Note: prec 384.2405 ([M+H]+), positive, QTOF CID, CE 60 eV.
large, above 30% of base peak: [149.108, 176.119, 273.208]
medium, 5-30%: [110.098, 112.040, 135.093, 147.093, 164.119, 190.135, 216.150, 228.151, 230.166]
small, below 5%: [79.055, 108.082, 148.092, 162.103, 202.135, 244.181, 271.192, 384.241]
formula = C21H29N5O2
smiles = O=C1NCCC1C(=O)N1CC2CN(c3nc(C)nc4c3CCCC4)CC2(C)C1
